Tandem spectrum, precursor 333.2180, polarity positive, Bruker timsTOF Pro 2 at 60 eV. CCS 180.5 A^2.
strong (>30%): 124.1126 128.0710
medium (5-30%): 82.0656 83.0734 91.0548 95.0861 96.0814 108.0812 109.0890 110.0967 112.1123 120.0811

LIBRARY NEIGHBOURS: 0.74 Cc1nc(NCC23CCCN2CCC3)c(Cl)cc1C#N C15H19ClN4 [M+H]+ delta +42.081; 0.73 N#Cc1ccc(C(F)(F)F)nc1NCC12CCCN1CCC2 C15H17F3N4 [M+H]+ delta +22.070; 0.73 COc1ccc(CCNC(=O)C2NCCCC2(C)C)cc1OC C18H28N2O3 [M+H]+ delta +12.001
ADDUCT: [M+H]+
NEUTRAL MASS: 332.2100
FORMULA: C19H28N2O3
PRECURSOR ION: C19H29N2O3+
FRAGMENTS: 124.1126 C8H14N+; 120.0811 C8H10N+; 96.0814 C6H10N+; 83.0734 C5H9N+; 82.0656 C5H8N+
GROUPS: ester; amide; tertiary amine; benzene ring; pyrrolidine
SMILES: CCCC1(C(=O)OCC)CCCN1CC(=O)Nc1ccccc1C
